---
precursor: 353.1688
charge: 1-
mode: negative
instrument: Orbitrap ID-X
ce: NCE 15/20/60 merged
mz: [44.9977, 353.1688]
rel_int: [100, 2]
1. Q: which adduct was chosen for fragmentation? [M+HCOO]-
2. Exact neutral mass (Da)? 308.1712
3. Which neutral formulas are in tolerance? C12H20N8O2 (-1.1 ppm), C14H23F3N2O2 (-1.8 ppm), C7H20F4N8O (+3.2 ppm), C16H27ClF2O (-4.1 ppm); 10 CHNOPSFCl formulas within 5 ppm
4. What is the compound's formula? C14H23F3N2O2
5. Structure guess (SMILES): O=C(NCC1CCCC(C(F)(F)F)C1)NCC1CCCO1
